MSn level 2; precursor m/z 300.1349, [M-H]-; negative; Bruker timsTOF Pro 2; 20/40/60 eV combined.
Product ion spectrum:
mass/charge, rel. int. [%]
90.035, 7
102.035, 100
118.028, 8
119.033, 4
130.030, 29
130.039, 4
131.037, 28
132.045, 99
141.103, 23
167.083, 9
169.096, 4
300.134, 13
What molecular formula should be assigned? C16H19N3O3. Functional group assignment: amide; nitrile; benzene ring; piperidine. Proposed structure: CC1CCC(C(N)=O)CN1C(=O)COc1ccc(C#N)cc1.
